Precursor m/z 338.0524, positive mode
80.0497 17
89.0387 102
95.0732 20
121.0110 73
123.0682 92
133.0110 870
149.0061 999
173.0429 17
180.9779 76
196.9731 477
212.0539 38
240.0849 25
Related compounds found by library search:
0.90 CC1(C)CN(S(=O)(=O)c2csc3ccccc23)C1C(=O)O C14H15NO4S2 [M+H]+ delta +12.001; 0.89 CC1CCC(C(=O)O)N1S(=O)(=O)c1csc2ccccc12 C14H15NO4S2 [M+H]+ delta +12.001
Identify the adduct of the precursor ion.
[M+H]+
Possible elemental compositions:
C15H15NO4S2 (+2.6 ppm), C7H18Cl2N5O4P (-6.6 ppm), C13H17Cl2NO5 (-9.7 ppm); 101 CHNOPSFCl formulas within 10 ppm
Formula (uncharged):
C15H15NO4S2
Formula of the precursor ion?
C15H16NO4S2+
Write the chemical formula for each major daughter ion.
196.9731 C8H5O2S2+, 180.9779 C8H5OS2+, 133.0110 C8H5S+, 123.0682 C7H9NO+, 89.0387 C7H5+
Propose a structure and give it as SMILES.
O=C(O)C1CC2CCC1N2S(=O)(=O)c1csc2ccccc12
What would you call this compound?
7-(1-benzothiophene-3-sulfonyl)-7-azabicyclo[2.2.1]heptane-2-carboxylic acid
MS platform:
Bruker timsTOF Pro 2
Collision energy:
40 eV
Collision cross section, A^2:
166.3
